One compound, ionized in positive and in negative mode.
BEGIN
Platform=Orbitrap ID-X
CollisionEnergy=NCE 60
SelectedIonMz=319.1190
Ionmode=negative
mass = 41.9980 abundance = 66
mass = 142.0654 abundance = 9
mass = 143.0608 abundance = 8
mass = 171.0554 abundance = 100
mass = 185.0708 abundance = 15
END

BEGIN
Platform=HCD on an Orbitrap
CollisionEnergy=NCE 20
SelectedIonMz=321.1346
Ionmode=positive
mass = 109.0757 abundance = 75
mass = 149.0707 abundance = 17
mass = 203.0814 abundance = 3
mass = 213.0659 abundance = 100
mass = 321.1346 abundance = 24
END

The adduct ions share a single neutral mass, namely 320.1263 from 319.1190 as [M-H]-; 320.1273 from 321.1346 as [M+H]+.
Formula: C18H16N4O2
Fragments: from the [M-H]- precursor, 185.0708 C11H9N2O-; 171.0554 C10H7N2O-; 143.0608 C9H7N2-; 41.9980 CNO-
Smiles: Cc1cccnc1NC(=O)Cn1cnc(-c2ccccc2)cc1=O
